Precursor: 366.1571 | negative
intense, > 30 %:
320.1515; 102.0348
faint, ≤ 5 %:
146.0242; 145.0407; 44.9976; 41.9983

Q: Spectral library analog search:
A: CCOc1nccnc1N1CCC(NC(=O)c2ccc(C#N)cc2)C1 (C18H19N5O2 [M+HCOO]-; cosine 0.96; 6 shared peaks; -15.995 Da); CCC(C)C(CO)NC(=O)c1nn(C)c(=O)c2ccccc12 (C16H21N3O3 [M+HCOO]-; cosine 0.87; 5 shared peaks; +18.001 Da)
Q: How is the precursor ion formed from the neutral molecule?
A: [M+HCOO]-
Q: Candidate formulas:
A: C18H19N5O (-0.2 ppm), C14H24FNO6 (+0.4 ppm), C18H27NS2 (+1.3 ppm); 13 CHNOPSFCl formulas within 5 ppm
Q: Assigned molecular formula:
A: C18H19N5O
Q: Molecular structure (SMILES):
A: N#Cc1ccc(C(=O)NCC2CCN(c3ncccn3)CC2)cc1
Q: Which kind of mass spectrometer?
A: Orbitrap ID-X, MSn scans merged into one pseudo-MS2
Q: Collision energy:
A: merged NCE 15/20/40/60
